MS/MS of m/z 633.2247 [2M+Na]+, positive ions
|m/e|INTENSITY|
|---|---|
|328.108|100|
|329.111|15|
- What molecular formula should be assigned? C15H16FN3O3
- Precursor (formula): C30H32F2N6NaO6+
- Instrument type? Bruker timsTOF Pro 2
- Collision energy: 60 eV
- CCS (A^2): 247.5
